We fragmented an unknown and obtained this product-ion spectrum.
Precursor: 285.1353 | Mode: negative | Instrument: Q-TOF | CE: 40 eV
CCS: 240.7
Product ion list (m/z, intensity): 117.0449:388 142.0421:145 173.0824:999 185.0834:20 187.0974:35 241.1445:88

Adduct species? [M-H]-. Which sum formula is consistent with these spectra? C15H18N4O2. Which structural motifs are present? carboxylic acid; aniline nitrogen; benzene ring; piperidine; pyrimidine. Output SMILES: CNc1nc(N2CCCC(C(=O)O)C2)nc2ccccc12.
